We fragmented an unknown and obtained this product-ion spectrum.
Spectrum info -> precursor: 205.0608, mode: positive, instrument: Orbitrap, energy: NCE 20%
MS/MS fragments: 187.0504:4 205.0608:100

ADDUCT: [M+H]+
PRECURSOR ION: C10H9N2O3+
FORMULA: C10H8N2O3
RDBE: 8
GROUPS: carboxylic acid, benzene ring, pyrazole
SMILES: O=C(O)c1cc(=O)n(-c2ccccc2)[nH]1
NAME: 5-oxo-1-phenyl-2,5-dihydro-1H-pyrazole-3-carboxylic acid
